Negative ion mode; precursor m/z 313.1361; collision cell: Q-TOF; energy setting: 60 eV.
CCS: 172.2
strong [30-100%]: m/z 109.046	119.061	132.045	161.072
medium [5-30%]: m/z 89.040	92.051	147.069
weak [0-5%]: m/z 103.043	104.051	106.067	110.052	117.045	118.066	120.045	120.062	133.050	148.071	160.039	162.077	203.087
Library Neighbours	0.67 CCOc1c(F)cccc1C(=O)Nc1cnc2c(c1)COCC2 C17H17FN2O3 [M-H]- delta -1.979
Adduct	[M-H]-
Neutral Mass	314.1431
Formula	C18H19FN2O2
Fragments	161.072 C9H9N2O-, 147.069 C9H9NO-, 132.045 C8H6NO-, 119.061 C7H7N2-, 109.046 C7H6F-
Smiles	c1cc(NC(C)=O)ccc1CC(=O)NCCc1cccc(F)c1
